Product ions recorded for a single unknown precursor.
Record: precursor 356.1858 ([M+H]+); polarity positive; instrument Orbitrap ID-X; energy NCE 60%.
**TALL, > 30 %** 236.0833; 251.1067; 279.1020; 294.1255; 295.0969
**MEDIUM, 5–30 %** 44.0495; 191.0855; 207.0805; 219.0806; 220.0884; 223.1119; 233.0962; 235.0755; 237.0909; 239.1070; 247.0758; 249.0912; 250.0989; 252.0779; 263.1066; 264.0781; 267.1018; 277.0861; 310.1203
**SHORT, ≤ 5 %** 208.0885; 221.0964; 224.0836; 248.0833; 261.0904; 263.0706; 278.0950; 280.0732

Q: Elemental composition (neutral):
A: C21H25NO4
Q: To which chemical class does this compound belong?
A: Alkaloids and derivatives / Aporphines
Q: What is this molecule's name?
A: Glaucine
Q: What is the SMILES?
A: COc1cc2c(cc1OC)-c1c(OC)c(OC)cc3c1C(C2)N(C)CC3
